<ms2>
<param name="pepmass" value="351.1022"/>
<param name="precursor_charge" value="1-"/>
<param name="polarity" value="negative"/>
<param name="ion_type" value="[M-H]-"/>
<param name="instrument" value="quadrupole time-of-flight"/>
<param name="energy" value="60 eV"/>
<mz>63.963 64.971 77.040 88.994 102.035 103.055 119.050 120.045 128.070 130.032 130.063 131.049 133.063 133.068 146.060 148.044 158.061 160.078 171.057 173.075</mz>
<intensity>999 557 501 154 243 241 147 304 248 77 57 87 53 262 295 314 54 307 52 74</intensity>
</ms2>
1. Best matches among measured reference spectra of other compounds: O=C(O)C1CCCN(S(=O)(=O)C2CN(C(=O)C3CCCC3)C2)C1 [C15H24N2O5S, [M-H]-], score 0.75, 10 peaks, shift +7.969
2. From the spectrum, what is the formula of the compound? C16H20N2O5S
3. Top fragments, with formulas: 160.078 C10H10NO-, 148.044 C5H10NO2S-, 77.040 C6H5-, 64.971 HO2S-, 63.963 O2S-
4. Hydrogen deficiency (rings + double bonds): 8
5. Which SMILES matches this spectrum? O=C(O)C1CCCN(S(=O)(=O)C2CN(C(=O)c3ccccc3)C2)C1
6. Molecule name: 1-[(1-benzoylazetidin-3-yl)sulfonyl]piperidine-3-carboxylic acid
